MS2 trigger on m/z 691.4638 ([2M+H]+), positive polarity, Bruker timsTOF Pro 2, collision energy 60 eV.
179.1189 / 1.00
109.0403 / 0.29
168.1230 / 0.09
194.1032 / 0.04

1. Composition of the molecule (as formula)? C17H27N7O
2. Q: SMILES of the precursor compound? CCC(CC)n1ncc(C(=O)N2CCC(c3nnc(N)[nH]3)CC2)c1C
